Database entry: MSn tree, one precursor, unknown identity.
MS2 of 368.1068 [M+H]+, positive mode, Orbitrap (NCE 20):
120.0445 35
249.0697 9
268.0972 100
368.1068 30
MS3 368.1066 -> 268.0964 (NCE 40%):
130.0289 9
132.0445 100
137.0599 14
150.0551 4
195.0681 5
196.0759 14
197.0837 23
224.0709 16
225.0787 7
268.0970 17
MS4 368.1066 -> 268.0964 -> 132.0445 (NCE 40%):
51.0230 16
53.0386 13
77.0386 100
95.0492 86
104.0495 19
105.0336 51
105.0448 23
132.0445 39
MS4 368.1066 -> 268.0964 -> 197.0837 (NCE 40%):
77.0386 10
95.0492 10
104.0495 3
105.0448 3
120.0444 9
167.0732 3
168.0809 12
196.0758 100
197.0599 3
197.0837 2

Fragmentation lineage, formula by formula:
C19H18N3O3S+ -(C3H4N2S)-> C16H14NO3+ -(C8H8O2)-> C8H6NO+
C19H18N3O3S+ -(C3H4N2S)-> C16H14NO3+ -(C3H3O2)-> C13H11NO+
Question: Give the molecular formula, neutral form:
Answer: C19H17N3O3S
Question: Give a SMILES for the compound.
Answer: COc1cccc(C=Nc2ccccc2C(=O)Nc2nccs2)c1OC
